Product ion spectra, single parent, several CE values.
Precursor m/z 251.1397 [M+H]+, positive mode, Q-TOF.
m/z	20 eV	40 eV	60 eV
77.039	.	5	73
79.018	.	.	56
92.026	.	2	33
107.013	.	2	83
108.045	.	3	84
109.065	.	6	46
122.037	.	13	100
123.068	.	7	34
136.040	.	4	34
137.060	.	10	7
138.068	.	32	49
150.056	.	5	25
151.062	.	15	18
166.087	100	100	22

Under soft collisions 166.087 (C9H12NO2+) leads; under hard collisions 122.037 (C7H6O2+) leads.
Which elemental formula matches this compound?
C13H18N2O3
Compound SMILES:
CNC1CCN(c2cc(OC)cc(OC)c2)C1=O
Compound:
1-(3,5-dimethoxyphenyl)-3-(methylamino)pyrrolidin-2-one
